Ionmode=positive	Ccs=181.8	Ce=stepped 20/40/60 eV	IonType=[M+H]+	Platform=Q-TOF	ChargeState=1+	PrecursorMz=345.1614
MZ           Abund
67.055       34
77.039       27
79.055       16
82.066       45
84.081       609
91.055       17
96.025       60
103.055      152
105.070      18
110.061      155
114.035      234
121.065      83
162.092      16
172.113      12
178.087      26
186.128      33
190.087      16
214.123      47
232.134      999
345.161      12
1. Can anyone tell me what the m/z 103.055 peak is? C8H7+
2. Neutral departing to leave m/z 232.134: C5H4FNO
3. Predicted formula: C19H21FN2O3
4. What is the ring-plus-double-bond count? 10
5. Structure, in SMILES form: O=C(C(O)Cc1ccccc1)N1CCC(Oc2ncccc2F)CC1
